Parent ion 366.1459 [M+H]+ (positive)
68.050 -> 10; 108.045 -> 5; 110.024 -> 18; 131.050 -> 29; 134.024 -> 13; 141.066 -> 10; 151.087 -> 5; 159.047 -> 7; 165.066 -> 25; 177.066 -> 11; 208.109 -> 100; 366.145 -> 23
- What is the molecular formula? C20H19N3O4
- Product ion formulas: 208.109 C10H14N3O2+, 165.066 C8H9N2O2+, 131.050 C9H7O+
- Propose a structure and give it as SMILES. O=C(NC)c1ncoc1C1C2CC1N(C(=O)Cc1cc3ccccc3o1)C2
- MS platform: Bruker timsTOF Pro 2
- Which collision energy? stepped 20/40/60 eV
- Collision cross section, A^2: 174.0
